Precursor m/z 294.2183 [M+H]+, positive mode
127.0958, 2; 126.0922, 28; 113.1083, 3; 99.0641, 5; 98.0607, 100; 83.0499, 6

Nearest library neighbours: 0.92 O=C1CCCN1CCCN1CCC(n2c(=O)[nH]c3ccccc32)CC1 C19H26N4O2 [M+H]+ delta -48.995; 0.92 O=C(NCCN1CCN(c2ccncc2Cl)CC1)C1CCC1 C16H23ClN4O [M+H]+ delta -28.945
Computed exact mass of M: 293.2103
Formula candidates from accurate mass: C13H28FN3O3 (-1.5 ppm), C16H27N3O2 (+2.4 ppm), C14H32NO3P (-3.3 ppm); 9 CHNOPSFCl formulas within 10 ppm
Determine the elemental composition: C16H27N3O2
Which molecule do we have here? N-{2-[4-(2-methylcyclopropanecarbonyl)piperazin-1-yl]ethyl}cyclobutanecarboxamide
Identify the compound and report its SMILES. C1CN(CCNC(=O)C2CCC2)CCN1C(=O)C1CC1C
MS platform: Bruker timsTOF Pro 2
Which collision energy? 60 eV
Collision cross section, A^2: 179.1
